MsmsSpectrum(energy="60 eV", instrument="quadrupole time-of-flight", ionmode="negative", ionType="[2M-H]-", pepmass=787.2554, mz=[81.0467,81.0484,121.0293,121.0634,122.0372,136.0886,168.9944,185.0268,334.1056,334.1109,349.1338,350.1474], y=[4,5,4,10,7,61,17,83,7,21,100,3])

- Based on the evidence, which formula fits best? C17H22N4O5S
- Any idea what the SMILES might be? COc1ccc(S(=O)(=O)N2CCCC(c3nncn3C)C2)cc1CC(=O)O
- Identified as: 2-(2-methoxy-5-{[3-(4-methyl-4H-1,2,4-triazol-3-yl)piperidin-1-yl]sulfonyl}phenyl)acetic acid
